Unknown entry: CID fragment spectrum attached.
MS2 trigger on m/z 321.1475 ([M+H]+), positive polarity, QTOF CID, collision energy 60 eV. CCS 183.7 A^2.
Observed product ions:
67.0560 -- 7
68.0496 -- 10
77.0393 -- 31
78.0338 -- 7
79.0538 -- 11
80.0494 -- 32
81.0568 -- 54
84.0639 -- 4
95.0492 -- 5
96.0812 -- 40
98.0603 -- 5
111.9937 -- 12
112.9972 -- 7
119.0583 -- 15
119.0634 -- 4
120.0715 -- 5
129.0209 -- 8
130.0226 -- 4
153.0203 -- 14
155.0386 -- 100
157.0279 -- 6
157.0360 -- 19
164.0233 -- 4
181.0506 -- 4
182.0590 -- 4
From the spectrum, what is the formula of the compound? C16H21ClN4O. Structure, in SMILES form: O=C(C1CC2CNCC21)N1CCN(c2ncccc2Cl)CC1.
